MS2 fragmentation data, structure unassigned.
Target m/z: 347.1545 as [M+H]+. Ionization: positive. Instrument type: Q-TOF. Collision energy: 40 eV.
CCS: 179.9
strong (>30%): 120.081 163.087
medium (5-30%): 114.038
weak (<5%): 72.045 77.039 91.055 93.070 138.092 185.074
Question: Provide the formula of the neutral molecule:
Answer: C17H22N4O2S
Question: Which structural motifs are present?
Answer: urea, pyridine, morpholine, thiazole
Question: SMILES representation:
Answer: CCc1ccnc(CNC(=O)N2CCOC(c3nc(C)cs3)C2)c1
